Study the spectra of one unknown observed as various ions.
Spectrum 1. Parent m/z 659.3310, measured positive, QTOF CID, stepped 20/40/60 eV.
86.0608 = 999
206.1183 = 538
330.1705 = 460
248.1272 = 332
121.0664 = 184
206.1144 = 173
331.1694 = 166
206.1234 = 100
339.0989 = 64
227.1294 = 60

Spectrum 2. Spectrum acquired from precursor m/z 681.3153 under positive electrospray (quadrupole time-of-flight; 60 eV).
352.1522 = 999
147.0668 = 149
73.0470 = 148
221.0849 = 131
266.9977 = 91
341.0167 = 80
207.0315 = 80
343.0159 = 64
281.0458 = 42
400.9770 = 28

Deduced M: 329.1619 from 659.3310 as [2M+H]+; 329.1630 from 681.3153 as [2M+Na]+.
1. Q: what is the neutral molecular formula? C19H23NO4
2. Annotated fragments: from the [2M+H]+ precursor, 330.1705 C19H24NO4+, 248.1272 C14H18NO3+, 206.1183 C12H16NO2+, 121.0664 C8H9O+, 86.0608 C4H8NO+
3. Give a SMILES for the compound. COc1ccc(CCC(=O)N2CCOCC2c2ccc(C)o2)cc1
